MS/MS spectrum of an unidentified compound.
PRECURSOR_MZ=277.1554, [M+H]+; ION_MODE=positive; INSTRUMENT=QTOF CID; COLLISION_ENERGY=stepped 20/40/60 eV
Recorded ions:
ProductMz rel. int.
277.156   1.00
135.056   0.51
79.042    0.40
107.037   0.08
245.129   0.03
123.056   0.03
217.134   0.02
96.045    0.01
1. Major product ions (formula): 135.056 C7H7N2O+; 107.037 C6H5NO+; 79.042 C5H5N+
2. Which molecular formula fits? C15H20N2O3
3. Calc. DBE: 7
4. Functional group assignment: ester, amide, methoxy, pyridine
5. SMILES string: COC(=O)C1(CNC(=O)c2ccncc2)CCCCC1
